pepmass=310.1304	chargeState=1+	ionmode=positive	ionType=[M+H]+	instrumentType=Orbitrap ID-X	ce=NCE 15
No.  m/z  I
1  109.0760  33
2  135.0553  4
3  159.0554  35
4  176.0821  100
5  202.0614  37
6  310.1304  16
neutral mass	309.1226
candidate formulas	C10H20ClF4N3O (+0.1 ppm), C16H15N5O2 (+1.8 ppm), C11H16ClN9 (+4.5 ppm), C8H19F4N5OS (-4.9 ppm); 17 CHNOPSFCl formulas within 5 ppm
formula	C16H15N5O2
smiles	O=C(NCc1cccnc1)NCc1nccnc1-c1ccco1
